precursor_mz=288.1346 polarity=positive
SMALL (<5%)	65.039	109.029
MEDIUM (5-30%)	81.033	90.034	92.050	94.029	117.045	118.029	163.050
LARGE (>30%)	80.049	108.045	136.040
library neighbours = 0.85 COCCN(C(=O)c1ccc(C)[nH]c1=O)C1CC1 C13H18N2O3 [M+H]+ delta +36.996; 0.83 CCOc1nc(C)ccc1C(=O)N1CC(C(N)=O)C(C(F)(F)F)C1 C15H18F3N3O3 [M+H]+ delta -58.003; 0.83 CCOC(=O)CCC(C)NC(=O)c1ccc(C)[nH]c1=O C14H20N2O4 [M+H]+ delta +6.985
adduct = [M+H]+
candidate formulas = C7H19ClFN7O2 (+0.2 ppm), C15H17N3O3 (+1.2 ppm), C12H24ClF2NS (-4.5 ppm); 29 CHNOPSFCl formulas within 10 ppm
formula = C15H17N3O3
smiles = CCN1CC(COC(=O)c2ccn3cncc3c2)CC1=O
name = (1-ethyl-5-oxopyrrolidin-3-yl)methyl imidazo[1,5-a]pyridine-7-carboxylate
instrument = Bruker timsTOF Pro 2
collision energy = 60 eV
ccs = 168.0
